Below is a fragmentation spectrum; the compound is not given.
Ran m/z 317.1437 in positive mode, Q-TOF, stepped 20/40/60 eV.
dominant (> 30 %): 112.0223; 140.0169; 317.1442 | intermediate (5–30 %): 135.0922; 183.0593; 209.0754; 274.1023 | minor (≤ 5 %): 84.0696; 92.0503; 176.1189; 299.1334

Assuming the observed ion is [M+H]+, M is 317.1437 - 1.0073 = 316.1364 Da.
10 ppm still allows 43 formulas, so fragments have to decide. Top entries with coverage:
C13H21FN4O2S -1.6 ppm, 100%
C16H20N4OS +2.0 ppm, 100%
C14H25N2O2PS -3.2 ppm, 99%
C15H25ClN2OS -3.8 ppm, 97%
C9H17FN10S +6.9 ppm, 98%
Equal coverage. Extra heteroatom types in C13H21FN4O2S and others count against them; C16H20N4OS stands (+2.0 ppm, RDBE 9).
Subformula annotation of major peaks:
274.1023 C14H16N3OS+, loss of C2H5N
183.0593 C8H11N2OS+, loss of C8H10N2
140.0169 C6H6NOS+, loss of C10H15N3
135.0922 C8H11N2+, loss of C8H10N2OS
112.0223 C5H6NS+, loss of C11H15N3O
Suggested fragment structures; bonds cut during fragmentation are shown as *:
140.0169 *C(=O)c1cnc(CC)s1
112.0223 *c1cnc(CC)s1
This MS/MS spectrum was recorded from CCc1ncc(C(=O)N2CCN(Cc3ccccn3)CC2)s1, which has the formula C16H20N4OS.
